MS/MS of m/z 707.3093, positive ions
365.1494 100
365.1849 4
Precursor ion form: [2M+Na]+
State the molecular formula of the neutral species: C17H19FN6O
Can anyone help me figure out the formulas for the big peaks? 365.1494 C17H19FN6NaO+
Instrument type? Bruker timsTOF Pro 2
Energy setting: 20 eV
Collision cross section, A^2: 274.0
